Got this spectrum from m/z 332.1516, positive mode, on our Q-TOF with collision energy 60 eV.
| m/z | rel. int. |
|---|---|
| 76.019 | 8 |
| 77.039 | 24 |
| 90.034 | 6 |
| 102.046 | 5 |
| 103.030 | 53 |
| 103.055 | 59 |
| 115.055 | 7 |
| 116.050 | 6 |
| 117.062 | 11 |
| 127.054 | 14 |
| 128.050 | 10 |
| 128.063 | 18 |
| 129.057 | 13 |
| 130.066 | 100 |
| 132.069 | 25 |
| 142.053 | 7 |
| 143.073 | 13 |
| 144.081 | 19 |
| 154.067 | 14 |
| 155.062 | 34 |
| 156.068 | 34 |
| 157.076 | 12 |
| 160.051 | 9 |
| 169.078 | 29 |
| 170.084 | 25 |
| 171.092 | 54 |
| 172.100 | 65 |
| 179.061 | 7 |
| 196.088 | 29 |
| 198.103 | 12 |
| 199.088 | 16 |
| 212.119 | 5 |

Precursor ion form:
[M+H]+
Give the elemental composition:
C19H17N5O
For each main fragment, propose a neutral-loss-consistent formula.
172.100 C11H12N2+, 171.092 C11H11N2+, 103.030 C6H3N2+
Are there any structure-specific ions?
77.039 = phenyl
SMILES:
Cc1cc(C)n(-c2ccc(C(=O)N(C)c3ncccc3C#N)cc2)n1
